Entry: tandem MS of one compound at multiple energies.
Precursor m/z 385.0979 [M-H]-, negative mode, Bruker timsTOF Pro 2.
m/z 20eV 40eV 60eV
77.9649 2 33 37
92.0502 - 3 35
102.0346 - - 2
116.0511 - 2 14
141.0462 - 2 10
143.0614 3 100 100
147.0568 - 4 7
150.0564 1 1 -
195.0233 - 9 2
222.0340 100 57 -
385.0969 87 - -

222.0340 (C9H8N3O2S-) rules the low-energy spectrum, and 143.0614 (C9H7N2-) rules the high-energy one.
Identify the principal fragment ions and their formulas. 222.0340 C9H8N3O2S-; 143.0614 C9H7N2-; 116.0511 C8H6N-; 92.0502 C6H6N-; 77.9649 NO2S-. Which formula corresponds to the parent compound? C18H18N4O4S. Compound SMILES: O=C(O)C(CNS(=O)(=O)c1cnn(-c2ccccc2)c1)Cc1ccccn1.
